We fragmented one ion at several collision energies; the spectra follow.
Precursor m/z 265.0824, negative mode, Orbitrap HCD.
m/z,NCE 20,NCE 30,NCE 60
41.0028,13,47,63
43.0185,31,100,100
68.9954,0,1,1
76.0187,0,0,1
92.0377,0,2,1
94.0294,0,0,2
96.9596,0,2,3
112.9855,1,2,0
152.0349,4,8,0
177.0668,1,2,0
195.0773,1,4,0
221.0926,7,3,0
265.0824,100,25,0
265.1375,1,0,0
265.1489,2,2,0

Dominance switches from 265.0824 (C12H13N2O5-) to 43.0185 (C2H3O-) across the collision energy range.
Adduct: [M-H]-
Fragments: 43.0185 C2H3O-; 41.0028 C2HO-
Formula: C12H14N2O5
Smiles: OC(=O)C1CN(C(=O)c2ccc(OC)nc2)CCO1
